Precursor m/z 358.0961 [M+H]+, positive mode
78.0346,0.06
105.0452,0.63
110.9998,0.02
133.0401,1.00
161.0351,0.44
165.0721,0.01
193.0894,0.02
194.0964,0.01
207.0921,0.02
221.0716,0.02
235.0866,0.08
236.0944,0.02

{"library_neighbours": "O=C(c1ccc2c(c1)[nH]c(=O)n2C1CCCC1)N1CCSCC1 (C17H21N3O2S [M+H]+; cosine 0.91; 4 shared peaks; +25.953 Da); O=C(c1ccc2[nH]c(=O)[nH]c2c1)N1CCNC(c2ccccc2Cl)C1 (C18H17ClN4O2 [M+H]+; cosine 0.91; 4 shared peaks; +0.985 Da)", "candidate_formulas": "C10H16N9O2PS (+0.8 ppm), C18H16ClN3O3 (+2.3 ppm), C9H17F5N3O4P (+3.2 ppm), C15H20Cl2F3NO (+4.0 ppm); 103 CHNOPSFCl formulas within 10 ppm", "formula": "C18H16ClN3O3", "fragments": "161.0351 C8H5N2O2+; 133.0401 C7H5N2O+; 105.0452 C6H5N2+", "groups": "amide, benzene ring, morpholine, imidazole, aryl chloride", "smiles": "O=C(c1ccc2[nH]c(=O)[nH]c2c1)N1CCOC(c2ccc(Cl)cc2)C1", "name": "5-[(2S)-2-(4-chlorophenyl)morpholine-4-carbonyl]-2,3-dihydro-1H-1,3-benzodiazol-2-one", "instrument": "Bruker timsTOF Pro 2", "collision_energy": "60 eV", "ccs": "189.5"}
